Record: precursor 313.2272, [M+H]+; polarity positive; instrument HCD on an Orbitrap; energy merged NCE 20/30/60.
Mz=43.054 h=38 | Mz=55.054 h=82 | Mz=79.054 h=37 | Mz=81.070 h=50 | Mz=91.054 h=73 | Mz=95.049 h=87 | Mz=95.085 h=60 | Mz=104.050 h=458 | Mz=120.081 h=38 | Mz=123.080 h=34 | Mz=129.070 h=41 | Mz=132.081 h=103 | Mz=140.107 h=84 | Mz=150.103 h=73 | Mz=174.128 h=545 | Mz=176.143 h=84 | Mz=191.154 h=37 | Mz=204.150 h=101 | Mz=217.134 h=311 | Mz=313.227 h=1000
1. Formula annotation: C20H28N2O
2. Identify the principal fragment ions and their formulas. 217.134 C13H17N2O+; 174.128 C12H16N+; 104.050 C7H6N+
3. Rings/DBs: 8
4. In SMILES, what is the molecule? c1ccc(C(CCCCC)=NNC(=O)C2C3CCCCC32)cc1
